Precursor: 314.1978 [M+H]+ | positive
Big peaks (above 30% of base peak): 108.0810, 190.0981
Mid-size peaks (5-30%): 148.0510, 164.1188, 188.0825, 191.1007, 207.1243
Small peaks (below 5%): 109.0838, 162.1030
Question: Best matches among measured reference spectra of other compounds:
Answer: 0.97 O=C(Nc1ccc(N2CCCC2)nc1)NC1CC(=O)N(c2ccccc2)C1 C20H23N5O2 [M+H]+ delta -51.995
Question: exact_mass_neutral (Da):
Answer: 313.1903
Question: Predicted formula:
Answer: C17H23N5O
Question: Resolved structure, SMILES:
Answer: Cc1ccc(CNC(=O)Nc2ccc(N3CCCC3)nc2)n1C
Question: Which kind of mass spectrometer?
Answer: Bruker timsTOF Pro 2
Question: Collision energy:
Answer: 40 eV
Question: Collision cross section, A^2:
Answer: 181.4
